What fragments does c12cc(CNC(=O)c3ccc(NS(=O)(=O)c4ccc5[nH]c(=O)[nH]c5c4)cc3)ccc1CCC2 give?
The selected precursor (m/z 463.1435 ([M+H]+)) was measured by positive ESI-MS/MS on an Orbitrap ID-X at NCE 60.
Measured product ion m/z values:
[91.054]=222 <C7H7+>
[115.054]=22 <C9H7+>
[116.062]=80 <C9H8+>
[120.044]=80 <C7H6NO+>
[129.070]=60 <C10H9+>
[131.085]=999 <C10H11+>
[151.050]=31
